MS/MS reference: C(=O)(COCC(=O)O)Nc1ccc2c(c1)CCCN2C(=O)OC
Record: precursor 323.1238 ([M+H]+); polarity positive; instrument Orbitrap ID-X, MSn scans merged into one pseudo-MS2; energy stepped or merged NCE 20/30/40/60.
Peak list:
+++ >30%:
219.113 [C12H15N2O2+]	187.087 [C11H11N2O+]	277.118 [C14H17N2O4+]	147.092 [C9H11N2+]	217.097 [C12H13N2O2+]	159.092 [C10H11N2+]	207.113 [C11H15N2O2+]
++ 5-30%:
323.124 [C15H19N2O6+]	132.068 [C8H8N2+]	263.103 [C13H15N2O4+]	130.065 [C9H8N+]	175.087 [C10H11N2O+]	117.057 [C8H7N+]	132.081 [C9H10N+]	189.102 [C11H13N2O+]	160.099 [C10H12N2+]	103.054 [C8H7+]	171.092 [C11H11N2+]	104.049 [C7H6N+]	131.073 [C9H9N+]
